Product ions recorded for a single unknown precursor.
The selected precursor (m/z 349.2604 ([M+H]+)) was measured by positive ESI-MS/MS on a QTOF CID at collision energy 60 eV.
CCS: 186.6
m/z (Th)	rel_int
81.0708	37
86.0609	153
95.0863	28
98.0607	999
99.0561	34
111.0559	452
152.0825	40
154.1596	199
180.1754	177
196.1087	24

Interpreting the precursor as [M+H]+ gives M = 349.2604 - 1.0073, i.e. 348.2531 Da.
Elemental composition C19H32N4O2 (+1.7 ppm, RDBE 6), picked from 15 formulas within 10 ppm.
Interpretation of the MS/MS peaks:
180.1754 C12H22N+, loss of C7H11N3O2
154.1596 C10H20N+, loss of C9H13N3O2
111.0559 C5H7N2O+, loss of C14H26N2O
98.0607 C5H8NO+, loss of C14H25N3O
86.0609 C4H8NO+, loss of C15H25N3O
Result: N-(2-{3-azaspiro[5.5]undecan-3-yl}ethyl)-4-(3-methyl-1,2,4-oxadiazol-5-yl)butanamide | C19H32N4O2 | Cc1noc(CCCC(=O)NCCN2CCC3(CCCCC3)CC2)n1
